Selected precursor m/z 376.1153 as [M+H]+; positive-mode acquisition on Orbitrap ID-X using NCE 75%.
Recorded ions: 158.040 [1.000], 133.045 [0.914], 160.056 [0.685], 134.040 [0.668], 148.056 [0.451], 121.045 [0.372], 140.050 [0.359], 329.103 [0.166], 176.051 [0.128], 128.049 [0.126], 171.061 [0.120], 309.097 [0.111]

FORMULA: C23H15F2NO2
NAME: Brequinar
SMILES: Cc1c(-c2ccc(-c3ccccc3F)cc2)nc2ccc(F)cc2c1C(=O)O
